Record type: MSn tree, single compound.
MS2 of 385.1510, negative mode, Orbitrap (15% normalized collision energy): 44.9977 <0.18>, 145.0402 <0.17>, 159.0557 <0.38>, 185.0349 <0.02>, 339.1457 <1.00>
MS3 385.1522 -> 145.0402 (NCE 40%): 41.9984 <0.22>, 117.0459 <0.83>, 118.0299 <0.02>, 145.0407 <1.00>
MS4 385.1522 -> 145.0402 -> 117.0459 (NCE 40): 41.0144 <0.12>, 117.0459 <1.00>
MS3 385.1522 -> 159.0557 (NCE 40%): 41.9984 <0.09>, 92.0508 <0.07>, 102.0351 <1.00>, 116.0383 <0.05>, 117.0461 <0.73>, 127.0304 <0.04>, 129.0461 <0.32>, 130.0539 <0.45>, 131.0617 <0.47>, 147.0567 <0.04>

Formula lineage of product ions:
C19H21N4O5- -(C11H16N2O4)-> C8H5N2O- -(CO)-> C7H5N2-
C19H21N4O5- -(C10H14N2O4)-> C9H7N2O-
Which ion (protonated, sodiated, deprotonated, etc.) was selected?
[M+HCOO]-
What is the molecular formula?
C18H20N4O3
Any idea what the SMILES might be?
O=C(NC1CC1)C1CCCN1C(=O)Cn1c(=O)cnc2ccccc21
